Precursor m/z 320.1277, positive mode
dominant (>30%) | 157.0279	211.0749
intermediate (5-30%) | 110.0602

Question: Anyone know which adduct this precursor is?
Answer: [M+H]+
Question: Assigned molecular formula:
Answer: C15H18ClN5O
Question: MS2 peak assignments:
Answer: 211.0749 C9H12ClN4+, 157.0279 C5H6ClN4+, 110.0602 C6H8NO+
Question: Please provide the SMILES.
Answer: Cc1cnccc1OC1CCN(c2ncnc(N)c2Cl)CC1
Question: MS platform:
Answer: Bruker timsTOF Pro 2
Question: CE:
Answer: 20 eV
Question: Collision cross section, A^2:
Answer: 179.7
